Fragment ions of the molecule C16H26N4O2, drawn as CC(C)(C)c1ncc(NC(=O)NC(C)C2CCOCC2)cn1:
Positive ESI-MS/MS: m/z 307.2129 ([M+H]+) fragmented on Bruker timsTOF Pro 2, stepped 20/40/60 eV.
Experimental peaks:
mass: 178.098 307.213 152.118 163.074 137.095 148.051 136.087 122.035 162.066 122.071 96.056 135.044 109.063 137.071 130.123 113.096 224.139 69.045
RelativeIntensity: 100 68 32 18 16 9 7 6 6 6 5 4 4 3 3 3 2 2
CCS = 186.4
